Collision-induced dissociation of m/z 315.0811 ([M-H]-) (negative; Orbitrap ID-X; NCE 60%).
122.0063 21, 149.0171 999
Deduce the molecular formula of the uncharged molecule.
C16H16N2O3S
Detected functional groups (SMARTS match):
carboxylic acid, amide, benzene ring, thiazole
Structure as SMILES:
CC1=CCC(C(=O)O)C(C(=O)Nc2nc3ccccc3s2)C1
